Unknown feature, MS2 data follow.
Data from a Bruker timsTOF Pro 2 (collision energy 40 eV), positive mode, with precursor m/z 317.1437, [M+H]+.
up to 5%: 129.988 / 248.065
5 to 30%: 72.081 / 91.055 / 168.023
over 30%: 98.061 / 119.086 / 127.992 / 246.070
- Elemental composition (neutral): C16H20N4OS
- SMILES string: N(C(=O)N1CCCC1)c1nnc(C(C)(C)c2ccccc2)s1
- Chemical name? N-[5-(2-phenylpropan-2-yl)-1,3,4-thiadiazol-2-yl]pyrrolidine-1-carboxamide
